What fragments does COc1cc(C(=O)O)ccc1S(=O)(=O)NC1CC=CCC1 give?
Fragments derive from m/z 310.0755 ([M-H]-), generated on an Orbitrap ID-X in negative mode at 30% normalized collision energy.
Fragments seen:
strong (>30%): 266.0849 [C13H16NO3S-]
medium (5-30%): 160.0432 [C6H10NO2S-] 251.0616 [C12H13NO3S-] 283.0516 [C12H13NO5S-]
weak (<5%): 139.9933 [C6H4O2S-] 170.0969 186.0224 [C7H8NO3S-] 310.0749 [C14H16NO5S-]
